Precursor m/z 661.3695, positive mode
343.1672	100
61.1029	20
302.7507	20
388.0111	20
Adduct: [2M+Na]+
Formula: C17H25N3O3
Rdbe: 7
Instrument: Bruker timsTOF Pro 2
Collision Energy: 40 eV
Ccs: 238.1
